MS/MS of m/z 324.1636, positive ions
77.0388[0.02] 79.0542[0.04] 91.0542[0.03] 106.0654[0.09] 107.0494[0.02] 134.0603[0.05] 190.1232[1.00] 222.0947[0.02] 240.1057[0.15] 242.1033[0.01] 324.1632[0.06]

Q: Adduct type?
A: [M+H]+
Q: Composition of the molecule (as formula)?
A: C17H25NO3S
Q: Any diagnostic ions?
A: 91.0542 = benzyl/tropylium
Q: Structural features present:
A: amide, benzene ring
Q: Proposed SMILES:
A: CC(C)(C)C(=O)Nc1cccc(CS(=O)C2CCOCC2)c1
Q: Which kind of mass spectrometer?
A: Bruker timsTOF Pro 2
Q: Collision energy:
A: 20/40/60 eV combined
Q: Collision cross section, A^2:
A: 177.5
